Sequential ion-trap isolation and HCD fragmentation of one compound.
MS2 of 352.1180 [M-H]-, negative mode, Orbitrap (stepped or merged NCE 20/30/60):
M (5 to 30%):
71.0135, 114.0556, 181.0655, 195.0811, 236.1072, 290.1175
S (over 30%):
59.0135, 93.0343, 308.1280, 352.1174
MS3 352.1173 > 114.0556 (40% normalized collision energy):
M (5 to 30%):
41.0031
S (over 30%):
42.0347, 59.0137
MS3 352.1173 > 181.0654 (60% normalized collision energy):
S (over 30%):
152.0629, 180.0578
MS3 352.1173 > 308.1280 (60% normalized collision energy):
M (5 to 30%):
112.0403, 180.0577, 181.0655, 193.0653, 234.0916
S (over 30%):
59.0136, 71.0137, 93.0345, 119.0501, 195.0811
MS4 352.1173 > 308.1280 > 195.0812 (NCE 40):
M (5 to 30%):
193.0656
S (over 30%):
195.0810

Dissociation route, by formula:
C20H18NO5- -(C15H10O3)-> C5H8NO2-
C20H18NO5- -(C7H9NO4)-> C13H9O-
C20H18NO5- -(CO2)-> C19H18NO3- -(C5H7NO2)-> C14H11O-
1. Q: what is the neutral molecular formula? C20H19NO5
2. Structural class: Benzopyrans / 1-benzopyrans
3. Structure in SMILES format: NC(CC1c2ccccc2Oc2ccccc21)(C(=O)O)C1CC1C(=O)O
